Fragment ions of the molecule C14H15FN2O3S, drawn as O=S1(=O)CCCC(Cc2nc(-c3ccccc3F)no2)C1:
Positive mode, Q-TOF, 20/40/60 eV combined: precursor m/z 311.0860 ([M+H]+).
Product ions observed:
INTENSE (30-100%): 81.0701 [C6H9+] / 147.0478 [C6H11O2S+] / 175.0433 / 311.0863 [C14H16FN2O3S+]
MODERATE (5-30%): 79.0545 [C6H7+] / 137.0513 [C7H6FN2+]
FAINT (0-5%): 77.0389 [C6H5+] / 83.0857 [C6H11+]
Ion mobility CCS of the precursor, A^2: 163.3
